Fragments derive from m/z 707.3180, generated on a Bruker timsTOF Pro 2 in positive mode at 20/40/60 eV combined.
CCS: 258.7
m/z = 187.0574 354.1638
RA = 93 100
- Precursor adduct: [2M+H]+
- Based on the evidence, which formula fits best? C17H21F2N3O3
- Structural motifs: methoxy, benzene ring
- SMILES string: COc1ccc(CNc2nnc(CC3CCCC3)o2)cc1OC(F)F
